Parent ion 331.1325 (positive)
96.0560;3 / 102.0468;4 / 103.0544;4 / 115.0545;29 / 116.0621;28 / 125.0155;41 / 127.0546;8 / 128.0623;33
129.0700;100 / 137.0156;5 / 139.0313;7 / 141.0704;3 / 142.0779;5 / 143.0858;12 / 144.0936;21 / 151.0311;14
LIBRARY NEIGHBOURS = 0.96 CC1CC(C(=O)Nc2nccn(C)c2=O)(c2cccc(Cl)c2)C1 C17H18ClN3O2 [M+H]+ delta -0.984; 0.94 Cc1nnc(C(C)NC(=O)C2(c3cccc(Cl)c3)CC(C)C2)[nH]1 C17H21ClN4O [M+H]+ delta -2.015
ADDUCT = [M+H]+
CANDIDATE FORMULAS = C12H16F2N6O3 (+0.1 ppm), C17H19ClN4O (+1.5 ppm), C9H23ClN6O3S (+3.4 ppm), C16H23ClO5 (+5.5 ppm), C10H22N2O10 (-6.7 ppm); 64 CHNOPSFCl formulas within 10 ppm
FORMULA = C17H19ClN4O
PRECURSOR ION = C17H20ClN4O+
FRAGMENTS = 129.0700 C10H9+; 128.0623 C10H8+; 125.0155 C7H6Cl+
DIAGNOSTIC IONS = 125.0155 = chlorobenzyl
SMILES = CC1CC(C(=O)NCc2nccc(N)n2)(c2cccc(Cl)c2)C1
INSTRUMENT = Bruker timsTOF Pro 2
COLLISION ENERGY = 60 eV
CCS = 183.2
